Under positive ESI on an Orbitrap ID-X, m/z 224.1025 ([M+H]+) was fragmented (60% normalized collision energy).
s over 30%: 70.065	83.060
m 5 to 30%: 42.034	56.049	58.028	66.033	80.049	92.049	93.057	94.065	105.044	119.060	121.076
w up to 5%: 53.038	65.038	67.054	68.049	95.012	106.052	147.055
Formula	C10H13N3O3
Smiles	CN1C(=O)CC(C(=O)O)C1c1ccnn1C
